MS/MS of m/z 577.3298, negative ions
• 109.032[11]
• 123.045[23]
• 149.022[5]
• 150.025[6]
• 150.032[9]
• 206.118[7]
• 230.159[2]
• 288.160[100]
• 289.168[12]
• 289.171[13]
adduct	[2M-H]-
formula	C17H23NO3
precursor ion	C34H45N2O6-
groups	amide; phenol; benzene ring
smiles	O(CC(=O)NC(C)C1CC2CCC1C2)c1ccccc1O
instrument	Bruker timsTOF Pro 2
collision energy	40 eV
ccs	233.0
